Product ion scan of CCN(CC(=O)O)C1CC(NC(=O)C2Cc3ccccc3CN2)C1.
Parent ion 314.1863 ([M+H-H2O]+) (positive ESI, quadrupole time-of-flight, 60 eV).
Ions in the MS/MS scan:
# Ion m/z	INTENSITY	ion
161.108	6.7	C10H13N2+
146.085	56.3	C9H10N2+
144.082	7.4	C10H10N+
134.097	7.1	C9H12N+
131.062	2.1	C8H7N2+
130.066	7.8	C9H8N+
119.087	100.0	C9H11+
117.071	21.3	C9H9+
115.055	10.9	C9H7+
104.063	18.6	C8H8+
103.055	13.5	C8H7+
98.061	5.6	C5H8NO+
93.070	5.8	C7H9+
91.055	60.6	C7H7+
79.055	4.5	C6H7+
77.039	12.6	C6H5+
CCS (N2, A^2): 167.7
